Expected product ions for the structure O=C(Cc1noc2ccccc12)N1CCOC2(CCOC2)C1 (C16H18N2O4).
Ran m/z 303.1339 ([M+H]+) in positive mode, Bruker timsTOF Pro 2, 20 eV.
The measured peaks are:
303.1344 100 C16H19N2O4+
285.1240 13 C16H17N2O3+
233.0931 13 C12H13N2O3+
204.0666 2 C11H10NO3+
203.0822 21 C11H11N2O2+
144.1031 3 C7H14NO2+
132.0455 3 C8H6NO+
83.0503 77 C5H7O+
